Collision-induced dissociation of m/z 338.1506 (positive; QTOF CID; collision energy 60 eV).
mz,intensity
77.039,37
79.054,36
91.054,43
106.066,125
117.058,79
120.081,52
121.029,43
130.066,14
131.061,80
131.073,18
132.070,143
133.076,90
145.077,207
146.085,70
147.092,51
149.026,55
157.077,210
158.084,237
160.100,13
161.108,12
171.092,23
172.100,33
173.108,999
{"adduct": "[M+H]+", "formula": "C19H19N3O3", "smiles": "Cc1ccc2c(c1)nc(CCNC(=O)c1ccc(C(=O)O)cc1)n2C"}
